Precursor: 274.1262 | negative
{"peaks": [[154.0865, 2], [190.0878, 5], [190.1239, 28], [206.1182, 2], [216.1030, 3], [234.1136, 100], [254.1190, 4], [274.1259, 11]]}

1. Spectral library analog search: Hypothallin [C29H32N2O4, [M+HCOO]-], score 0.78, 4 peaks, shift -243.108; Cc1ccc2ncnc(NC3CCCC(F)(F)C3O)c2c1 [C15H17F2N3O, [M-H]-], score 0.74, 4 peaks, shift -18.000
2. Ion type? [M-H]-
3. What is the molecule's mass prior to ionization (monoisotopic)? 275.1333
4. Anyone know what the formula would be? C13H19F2NO3
5. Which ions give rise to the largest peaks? 234.1136 C13H16NO3-; 190.1239 C12H16NO-; 190.0878 C11H12NO2-
6. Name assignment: rac-3-{1-[(1R,3S)-2,2-difluoro-3-methylcyclopropanecarbonyl]piperidin-3-yl}propanoic acid
7. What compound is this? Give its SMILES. CC1C(C(=O)N2CCCC(CCC(=O)O)C2)C1(F)F
8. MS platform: Bruker timsTOF Pro 2
9. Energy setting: 20 eV
10. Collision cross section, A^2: 172.7
